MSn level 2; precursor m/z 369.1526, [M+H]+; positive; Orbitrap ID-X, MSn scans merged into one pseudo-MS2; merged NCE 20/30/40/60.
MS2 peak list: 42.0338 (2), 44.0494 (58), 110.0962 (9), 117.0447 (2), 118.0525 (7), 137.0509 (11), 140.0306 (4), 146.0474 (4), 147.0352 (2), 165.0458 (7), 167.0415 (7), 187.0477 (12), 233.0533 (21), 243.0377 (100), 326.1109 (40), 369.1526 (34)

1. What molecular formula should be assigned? C17H19F3N4O2
2. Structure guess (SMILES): CN1CC=C(CNC(=O)c2ccc3c(c2)[nH]c(=O)n3CC(F)(F)F)CC1
